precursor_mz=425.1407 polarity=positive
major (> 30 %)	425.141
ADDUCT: [M+H]+
NEUTRAL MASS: 424.1336
FORMULA: C19H25ClN4O3S
INSTRUMENT: Orbitrap ID-X
COLLISION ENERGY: 20% (normalized)
